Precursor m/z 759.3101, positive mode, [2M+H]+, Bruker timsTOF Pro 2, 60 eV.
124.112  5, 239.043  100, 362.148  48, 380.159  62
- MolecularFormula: C19H20F3N3O2
- Which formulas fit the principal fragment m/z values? 380.159 C19H21F3N3O2+; 362.148 C19H19F3N3O+; 239.043 C11H6F3N2O+; 124.112 C8H14N+
- how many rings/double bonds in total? 10
- Which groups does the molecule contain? amide, alcohol, benzene ring, pyrrolidine, pyrazole, trifluoromethyl
- Predicted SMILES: C1CC(O)CC2CN(C(=O)c3ccc(-n4ccc(C(F)(F)F)n4)cc3)CC12
- Compound: 2-{4-[3-(trifluoromethyl)-1H-pyrazol-1-yl]benzoyl}-octahydro-1H-isoindol-5-ol
